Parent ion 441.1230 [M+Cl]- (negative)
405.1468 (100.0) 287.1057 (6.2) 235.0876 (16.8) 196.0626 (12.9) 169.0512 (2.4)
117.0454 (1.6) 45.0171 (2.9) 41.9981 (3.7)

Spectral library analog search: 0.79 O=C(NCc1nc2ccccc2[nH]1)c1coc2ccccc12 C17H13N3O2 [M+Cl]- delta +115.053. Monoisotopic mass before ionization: 406.1542. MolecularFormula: C24H18N6O. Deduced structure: c1cccc(C(=O)Nc2ccc(-c3ccc4nnc(-c5ccccn5)n4n3)cc2)c1C. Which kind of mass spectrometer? Orbitrap ID-X, MSn scans merged into one pseudo-MS2. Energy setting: merged NCE 15/20/40/60.
